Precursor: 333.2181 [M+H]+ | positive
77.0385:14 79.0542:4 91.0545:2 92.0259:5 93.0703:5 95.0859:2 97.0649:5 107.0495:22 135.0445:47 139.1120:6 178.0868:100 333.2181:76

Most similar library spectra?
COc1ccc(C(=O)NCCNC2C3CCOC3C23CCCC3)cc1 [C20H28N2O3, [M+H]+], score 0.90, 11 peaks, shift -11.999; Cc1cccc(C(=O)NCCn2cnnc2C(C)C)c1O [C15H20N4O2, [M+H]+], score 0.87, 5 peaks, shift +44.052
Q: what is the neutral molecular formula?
C19H28N2O3
What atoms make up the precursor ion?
C19H29N2O3+
Which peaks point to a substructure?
135.0445 = methylenedioxybenzyl or methoxybenzoyl; 77.0385 = phenyl
Which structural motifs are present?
amide, methoxy, secondary amine, benzene ring
What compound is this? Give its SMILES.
COc1cccc(C(=O)NCCNC2C3CCCOC3C2(C)C)c1
Which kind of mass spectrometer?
Bruker timsTOF Pro 2
Collision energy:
stepped 20/40/60 eV
CCS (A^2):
185.3
